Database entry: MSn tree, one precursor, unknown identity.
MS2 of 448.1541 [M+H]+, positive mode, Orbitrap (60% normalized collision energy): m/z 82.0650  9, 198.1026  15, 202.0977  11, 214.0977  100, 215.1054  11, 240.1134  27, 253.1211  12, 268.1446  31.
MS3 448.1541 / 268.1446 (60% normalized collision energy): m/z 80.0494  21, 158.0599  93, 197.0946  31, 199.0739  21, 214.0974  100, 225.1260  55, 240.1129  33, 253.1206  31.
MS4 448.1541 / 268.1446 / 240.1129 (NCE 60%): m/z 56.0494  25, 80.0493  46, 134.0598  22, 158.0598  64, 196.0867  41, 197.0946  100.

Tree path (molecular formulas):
C24H23ClN5O2+, minus C8H5ClN2O gives C16H18N3O+, minus C2H4 gives C14H14N3O+
Elemental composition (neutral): C24H22ClN5O2. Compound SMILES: COc1ccc(-c2cc(N3CCC(C(=O)Nc4cc(Cl)ccc4C#N)CC3)ncn2)cc1.
